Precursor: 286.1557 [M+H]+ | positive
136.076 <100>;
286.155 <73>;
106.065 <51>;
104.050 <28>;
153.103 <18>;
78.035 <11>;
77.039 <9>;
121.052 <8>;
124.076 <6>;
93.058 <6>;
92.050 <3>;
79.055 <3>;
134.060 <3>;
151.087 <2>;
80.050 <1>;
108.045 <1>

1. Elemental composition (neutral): C16H19N3O2
2. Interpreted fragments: 136.076 C8H10NO+; 106.065 C7H8N+; 104.050 C7H6N+
3. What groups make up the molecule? amide, methoxy, pyridine
4. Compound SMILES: COc1cccc(CCNC(=O)CCc2ccncc2)n1
5. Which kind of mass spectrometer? Bruker timsTOF Pro 2
6. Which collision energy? 20/40/60 eV combined
7. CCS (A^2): 162.6
